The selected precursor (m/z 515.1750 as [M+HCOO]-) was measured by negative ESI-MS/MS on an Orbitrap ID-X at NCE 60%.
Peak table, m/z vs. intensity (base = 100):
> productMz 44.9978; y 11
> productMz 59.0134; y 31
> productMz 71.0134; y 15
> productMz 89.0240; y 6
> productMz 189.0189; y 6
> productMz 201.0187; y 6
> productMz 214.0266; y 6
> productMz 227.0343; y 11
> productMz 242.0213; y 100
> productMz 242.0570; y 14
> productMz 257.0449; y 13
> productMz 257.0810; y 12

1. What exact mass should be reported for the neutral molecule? 470.1788
2. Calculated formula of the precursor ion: C23H31O13-
3. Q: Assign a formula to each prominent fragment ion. 257.0810 C15H13O4-; 214.0266 C12H6O4-; 201.0187 C11H5O4-; 189.0189 C10H5O4-; 89.0240 C3H5O3-; 71.0134 C3H3O2-; 59.0134 C2H3O2-; 44.9978 CHO2-
4. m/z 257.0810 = C15H13O4-
5. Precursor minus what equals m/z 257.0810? C8H18O9
6. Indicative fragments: 59.0134 = acetate or sugar cross-ring ion
7. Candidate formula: C22H30O11
8. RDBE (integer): 8
9. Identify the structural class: Fatty acyl glycosides
10. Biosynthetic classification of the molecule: Shikimates and Phenylpropanoids > Coumarins > Simple coumarins
11. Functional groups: alcohol, methoxy, glycoside, benzene ring
12. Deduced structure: COc1cc2oc(=O)ccc2c(OC)c1CC(O)C(C)(C)OC1OC(CO)C(O)C(O)C1O
13. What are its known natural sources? Toddalia asiatica
